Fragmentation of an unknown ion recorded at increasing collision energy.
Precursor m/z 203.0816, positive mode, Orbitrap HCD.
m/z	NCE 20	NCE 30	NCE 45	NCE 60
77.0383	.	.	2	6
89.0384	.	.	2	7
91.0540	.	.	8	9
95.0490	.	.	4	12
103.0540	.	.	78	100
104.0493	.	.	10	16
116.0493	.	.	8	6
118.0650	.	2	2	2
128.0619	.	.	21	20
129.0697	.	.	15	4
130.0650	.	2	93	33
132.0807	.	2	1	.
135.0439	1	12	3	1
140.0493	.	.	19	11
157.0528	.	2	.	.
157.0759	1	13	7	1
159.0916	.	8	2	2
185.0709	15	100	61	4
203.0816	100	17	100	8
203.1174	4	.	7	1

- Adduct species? [M+H]+
- What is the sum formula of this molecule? C11H10N2O2
- Structure, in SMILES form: [nH]1nc(-c2ccccc2)c(C)c1C(=O)O
- Name: 4-methyl-3-phenyl-1H-pyrazole-5-carboxylic acid
